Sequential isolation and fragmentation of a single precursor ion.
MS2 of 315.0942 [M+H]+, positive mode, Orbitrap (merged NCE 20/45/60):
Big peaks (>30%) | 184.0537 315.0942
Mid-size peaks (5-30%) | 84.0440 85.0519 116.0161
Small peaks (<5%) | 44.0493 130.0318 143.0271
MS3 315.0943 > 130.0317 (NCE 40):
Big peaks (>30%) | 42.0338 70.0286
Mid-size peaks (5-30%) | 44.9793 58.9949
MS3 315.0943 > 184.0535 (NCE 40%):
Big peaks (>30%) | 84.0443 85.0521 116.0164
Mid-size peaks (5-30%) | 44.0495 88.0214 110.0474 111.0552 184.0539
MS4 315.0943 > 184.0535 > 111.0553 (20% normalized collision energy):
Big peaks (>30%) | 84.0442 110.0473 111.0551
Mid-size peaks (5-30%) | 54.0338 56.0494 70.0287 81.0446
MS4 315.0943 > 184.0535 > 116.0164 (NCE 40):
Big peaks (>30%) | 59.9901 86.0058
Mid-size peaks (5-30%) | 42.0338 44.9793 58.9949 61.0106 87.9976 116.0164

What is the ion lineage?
C12H19N4O2S2+ -(C7H11N3OS)-> C5H8NOS+
C12H19N4O2S2+ -(C5H9NOS)-> C7H10N3OS+ -(C2H3NS)-> C5H7N2O+
C12H19N4O2S2+ -(C5H9NOS)-> C7H10N3OS+ -(C3H4N2)-> C4H6NOS+
1. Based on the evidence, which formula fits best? C12H18N4O2S2
2. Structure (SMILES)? Cc1nsc(N2CCOC(C(=O)N3CCSCC3)C2)n1
